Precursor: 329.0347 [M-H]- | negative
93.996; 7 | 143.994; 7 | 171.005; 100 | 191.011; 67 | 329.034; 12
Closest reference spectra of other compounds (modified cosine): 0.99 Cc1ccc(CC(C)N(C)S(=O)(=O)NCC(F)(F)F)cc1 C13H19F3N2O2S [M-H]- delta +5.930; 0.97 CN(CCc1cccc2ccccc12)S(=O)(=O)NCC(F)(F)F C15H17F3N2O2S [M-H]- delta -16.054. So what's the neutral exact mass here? 330.0417. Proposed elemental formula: C11H14ClF3N2O2S. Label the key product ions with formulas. 143.994 C2H4F2NO2S-, 93.996 CH4NO2S-. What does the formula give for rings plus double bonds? 4. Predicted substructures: sulfonamide, benzene ring, trifluoromethyl, aryl chloride. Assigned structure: CN(CCc1ccc(Cl)cc1)S(=O)(=O)NCC(F)(F)F. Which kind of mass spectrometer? Bruker timsTOF Pro 2. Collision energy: 20 eV. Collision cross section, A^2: 177.7.
